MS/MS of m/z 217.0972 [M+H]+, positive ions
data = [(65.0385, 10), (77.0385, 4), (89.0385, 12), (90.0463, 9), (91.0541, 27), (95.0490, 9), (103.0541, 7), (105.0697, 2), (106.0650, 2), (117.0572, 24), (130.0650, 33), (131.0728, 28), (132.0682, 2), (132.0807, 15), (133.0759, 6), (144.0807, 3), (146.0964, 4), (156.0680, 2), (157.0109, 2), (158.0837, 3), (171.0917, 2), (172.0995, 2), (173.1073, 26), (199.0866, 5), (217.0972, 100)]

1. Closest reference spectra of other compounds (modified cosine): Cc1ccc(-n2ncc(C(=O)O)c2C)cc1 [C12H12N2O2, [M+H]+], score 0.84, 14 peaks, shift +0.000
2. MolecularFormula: C12H12N2O2
3. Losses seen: H2O (water) to 199.0866; CO2 (carbon dioxide) to 173.1073
4. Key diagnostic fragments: 77.0385 = phenyl
5. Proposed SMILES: Cc1ccccc1-n1ncc(C(=O)O)c1C
6. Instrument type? Orbitrap ID-X, MSn scans merged into one pseudo-MS2
7. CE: merged NCE 20/40/45/60
